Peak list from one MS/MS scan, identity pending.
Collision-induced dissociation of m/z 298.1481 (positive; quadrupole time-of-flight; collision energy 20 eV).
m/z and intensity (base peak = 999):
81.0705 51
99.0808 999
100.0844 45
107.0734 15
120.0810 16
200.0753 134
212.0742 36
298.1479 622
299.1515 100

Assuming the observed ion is [M+H]+, M is 298.1481 - 1.0073 = 297.1408 Da.
Taking C15H23NO3S from the 20 candidates at 10 ppm (+3.2 ppm error, RDBE 5).
Major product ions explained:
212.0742 C10H14NO2S+, loss of C5H10O
200.0753 C9H14NO2S+, loss of C6H10O
99.0808 C6H11O+, loss of C9H13NO2S
81.0705 C6H9+, loss of C9H15NO3S
Substructure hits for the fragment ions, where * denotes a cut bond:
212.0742 *CN(C)c1ccc(S(=O)(=O)CC)cc1
200.0753 *N(C)c1ccc(S(=O)(=O)CC)cc1
99.0808 *CC1CCOCC1
ID: CCS(=O)(=O)c1ccc(N(C)CC2CCOCC2)cc1  FORMULA: C15H23NO3S
